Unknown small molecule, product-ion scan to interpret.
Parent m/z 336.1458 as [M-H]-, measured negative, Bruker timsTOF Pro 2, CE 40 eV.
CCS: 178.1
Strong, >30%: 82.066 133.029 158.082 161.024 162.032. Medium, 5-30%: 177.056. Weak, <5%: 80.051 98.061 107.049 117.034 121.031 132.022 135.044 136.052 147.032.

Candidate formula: C17H23NO6
Q: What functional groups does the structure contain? carboxylic acid, amide, methoxy, benzene ring, pyrrolidine
Which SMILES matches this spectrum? C1(COC)(C(=O)O)CCCN1C(=O)Cc1c(OC)cccc1OC
